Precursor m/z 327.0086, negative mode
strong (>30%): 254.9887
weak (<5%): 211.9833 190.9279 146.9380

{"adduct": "[M-H]-", "formula": "C11H13BrN4O3", "fragments": "254.9887 C8H8BrN4O-", "name": "3-[3-bromo-4-oxo-2-(propan-2-yl)pyrazolo[1,5-d][1,2,4]triazin-5(4H)-yl]propanoic acid", "smiles": "CC(C)c1nn2cnn(CCC(=O)O)c(=O)c2c1Br", "instrument": "Orbitrap ID-X", "collision_energy": "NCE 20%"}
